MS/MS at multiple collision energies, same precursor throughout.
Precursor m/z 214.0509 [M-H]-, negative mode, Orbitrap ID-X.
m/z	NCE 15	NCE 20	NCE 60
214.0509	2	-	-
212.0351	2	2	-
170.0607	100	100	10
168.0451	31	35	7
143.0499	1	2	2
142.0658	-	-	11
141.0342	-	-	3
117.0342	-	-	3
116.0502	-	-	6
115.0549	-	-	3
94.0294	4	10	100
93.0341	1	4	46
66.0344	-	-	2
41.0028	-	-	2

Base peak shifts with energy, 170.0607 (C11H8NO-) first, then 94.0294 (C5H4NO-) at the top of the ramp.
formula	C12H9NO3
smiles	O=C(O)c1ccncc1Oc1ccccc1
